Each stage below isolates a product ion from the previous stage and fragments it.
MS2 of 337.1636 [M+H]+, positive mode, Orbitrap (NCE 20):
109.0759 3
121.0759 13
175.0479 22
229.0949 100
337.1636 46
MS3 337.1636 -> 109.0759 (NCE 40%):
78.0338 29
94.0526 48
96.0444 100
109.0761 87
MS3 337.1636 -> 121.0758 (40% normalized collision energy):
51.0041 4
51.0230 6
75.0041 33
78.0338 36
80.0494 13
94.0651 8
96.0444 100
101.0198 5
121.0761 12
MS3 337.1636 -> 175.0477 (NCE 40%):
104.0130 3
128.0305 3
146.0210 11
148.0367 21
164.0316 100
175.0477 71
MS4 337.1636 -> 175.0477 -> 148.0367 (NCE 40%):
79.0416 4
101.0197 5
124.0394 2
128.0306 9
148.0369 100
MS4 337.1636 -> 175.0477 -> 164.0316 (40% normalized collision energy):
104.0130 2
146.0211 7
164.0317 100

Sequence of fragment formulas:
C17H20F3N4+ -(C11H11F3N2)-> C6H9N2+
C17H20F3N4+ -(C10H11F3N2)-> C7H9N2+
C17H20F3N4+ -(C10H14N2)-> C7H6F3N2+ -(CHN)-> C6H5F3N+
Q: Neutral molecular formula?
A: C17H19F3N4
Q: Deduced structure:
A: CN(c1ccccn1)C1CCN(c2ccc(C(F)(F)F)cn2)CC1
Q: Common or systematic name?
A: N-methyl-N-{1-[5-(trifluoromethyl)pyridin-2-yl]piperidin-4-yl}pyridin-2-amine
